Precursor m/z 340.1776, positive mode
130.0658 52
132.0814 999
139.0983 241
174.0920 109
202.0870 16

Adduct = [M+H]+
Neutral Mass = 339.1695
Formula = C18H21N5O2
Fragments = 174.0920 C11H12NO+; 139.0983 C6H11N4+; 132.0814 C9H10N+; 130.0658 C9H8N+
Name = 2-acetyl-N-(4-cyclopropyl-5-methyl-4H-1,2,4-triazol-3-yl)-1,2,3,4-tetrahydroisoquinoline-3-carboxamide
Smiles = CC(=O)N1Cc2ccccc2CC1C(=O)Nc1nnc(C)n1C1CC1
Instrument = Bruker timsTOF Pro 2
Collision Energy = 40 eV
Ccs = 178.9
